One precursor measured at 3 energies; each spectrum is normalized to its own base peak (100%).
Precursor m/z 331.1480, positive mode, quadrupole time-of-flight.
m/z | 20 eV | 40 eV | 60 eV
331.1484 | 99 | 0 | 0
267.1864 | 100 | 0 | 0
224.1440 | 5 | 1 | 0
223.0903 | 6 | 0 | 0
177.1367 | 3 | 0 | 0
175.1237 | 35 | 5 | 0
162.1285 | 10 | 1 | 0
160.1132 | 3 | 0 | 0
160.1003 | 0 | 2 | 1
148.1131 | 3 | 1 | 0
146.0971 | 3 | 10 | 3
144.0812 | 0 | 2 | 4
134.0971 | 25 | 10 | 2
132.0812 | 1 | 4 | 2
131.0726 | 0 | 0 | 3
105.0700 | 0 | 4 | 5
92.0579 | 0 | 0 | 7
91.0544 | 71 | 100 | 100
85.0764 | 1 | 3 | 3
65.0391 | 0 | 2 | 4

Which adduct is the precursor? [M+H]+
Top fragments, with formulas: 175.1237 C11H15N2+; 146.0971 C10H12N+; 134.0971 C9H12N+; 91.0544 C7H7+
Molecular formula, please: C18H22N2O2S
Which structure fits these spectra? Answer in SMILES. CN1CCN(S(=O)(=O)Cc2ccccc2)C(c2ccccc2)C1
